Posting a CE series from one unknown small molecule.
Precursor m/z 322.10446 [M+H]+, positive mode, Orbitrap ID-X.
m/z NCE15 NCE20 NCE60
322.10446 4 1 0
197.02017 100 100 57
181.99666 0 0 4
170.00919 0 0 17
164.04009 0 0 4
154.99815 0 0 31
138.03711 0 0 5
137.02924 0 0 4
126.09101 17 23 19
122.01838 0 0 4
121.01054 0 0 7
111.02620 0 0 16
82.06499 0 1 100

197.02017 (C8H9N2S2+) rules the low-energy spectrum, and 82.06499 (C5H8N+) rules the high-energy one.
Formula	C15H19N3OS2
Smiles	c1(-c2csc(NC(=O)CCC3CCNC3)n2)ccc(C)s1
